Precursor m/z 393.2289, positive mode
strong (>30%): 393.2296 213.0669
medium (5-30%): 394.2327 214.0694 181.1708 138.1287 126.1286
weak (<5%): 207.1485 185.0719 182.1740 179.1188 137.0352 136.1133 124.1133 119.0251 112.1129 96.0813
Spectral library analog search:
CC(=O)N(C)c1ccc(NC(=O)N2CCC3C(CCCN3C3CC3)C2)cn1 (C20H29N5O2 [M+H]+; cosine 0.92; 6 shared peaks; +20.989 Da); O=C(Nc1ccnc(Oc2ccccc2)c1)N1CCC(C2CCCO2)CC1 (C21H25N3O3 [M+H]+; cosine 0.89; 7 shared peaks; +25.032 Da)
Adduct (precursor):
[M+H]+
Possible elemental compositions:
C23H28N4O2 (+1.0 ppm), C17H34Cl2N6 (-1.5 ppm), C12H30F2N6O6 (+5.4 ppm), C20H38ClO3P (-7.9 ppm); 54 CHNOPSFCl formulas within 10 ppm
Predicted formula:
C23H28N4O2
Product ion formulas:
213.0669 C12H9N2O2+; 181.1708 C11H21N2+; 138.1287 C9H16N+; 137.0352 C6H5N2O2+; 126.1286 C8H16N+
Give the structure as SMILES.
O=C(Nc1ccnc(Oc2ccccc2)c1)N1CCC2C(CCCN2C2CC2)C1
Instrument:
Bruker timsTOF Pro 2
CE:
20/40/60 eV combined
CCS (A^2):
204.2
